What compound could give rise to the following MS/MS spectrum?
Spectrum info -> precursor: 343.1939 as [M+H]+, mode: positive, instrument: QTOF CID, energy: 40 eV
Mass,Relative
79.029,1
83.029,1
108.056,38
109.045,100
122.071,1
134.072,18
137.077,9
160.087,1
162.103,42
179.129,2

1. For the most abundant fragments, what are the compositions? 162.103 C9H12N3+; 137.077 C9H10F+; 134.072 C7H8N3+; 109.045 C7H6F+; 108.056 C5H6N3+
2. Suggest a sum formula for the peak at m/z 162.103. C9H12N3+
3. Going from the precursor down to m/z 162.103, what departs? C10H12FNO
4. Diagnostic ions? 109.045 = fluorobenzyl
5. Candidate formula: C19H23FN4O
6. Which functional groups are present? amide; aniline nitrogen; benzene ring; piperidine; pyrimidine; aryl fluoride
7. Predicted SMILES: C1CN(c2ncccn2)CCC1NC(=O)C(C)Cc1ccccc1F
